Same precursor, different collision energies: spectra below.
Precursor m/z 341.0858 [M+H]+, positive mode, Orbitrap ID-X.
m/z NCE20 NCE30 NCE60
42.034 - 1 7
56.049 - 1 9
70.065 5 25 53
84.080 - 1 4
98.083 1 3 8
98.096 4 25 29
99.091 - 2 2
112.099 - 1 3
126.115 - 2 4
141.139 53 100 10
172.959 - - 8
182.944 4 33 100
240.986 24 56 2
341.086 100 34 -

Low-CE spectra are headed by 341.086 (C15H22BrN2O2+); high-CE spectra are headed by 182.944 (C7H4BrO+).
- What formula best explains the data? C15H21BrN2O2
- Assigned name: 1-(4-methylpiperazin-1-yl)propan-2-yl 3-bromobenzoate
- Any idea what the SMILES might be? CC(CN1CCN(C)CC1)OC(=O)c1cccc(Br)c1
